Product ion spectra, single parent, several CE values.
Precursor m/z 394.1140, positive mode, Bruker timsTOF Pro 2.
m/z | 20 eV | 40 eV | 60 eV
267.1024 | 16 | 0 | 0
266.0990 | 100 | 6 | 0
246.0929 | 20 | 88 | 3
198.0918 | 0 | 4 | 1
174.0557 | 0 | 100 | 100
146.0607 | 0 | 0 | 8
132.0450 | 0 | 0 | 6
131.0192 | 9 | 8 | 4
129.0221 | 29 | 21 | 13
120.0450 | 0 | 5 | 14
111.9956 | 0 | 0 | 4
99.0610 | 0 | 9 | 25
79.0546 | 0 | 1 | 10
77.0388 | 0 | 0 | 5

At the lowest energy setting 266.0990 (C14H14F2NO2+) is the base peak; at the highest, 174.0557 (C10H8NO2+) is.
adduct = [M+H]+
fragments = 266.0990 C14H14F2NO2+; 246.0929 C14H13FNO2+; 174.0557 C10H8NO2+; 99.0610 C6H8F+
formula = C19H18ClF2N3O2
smiles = O=C(Nc1ccc(Cl)cn1)c1ccccc1NC(=O)C1CCC(F)(F)CC1
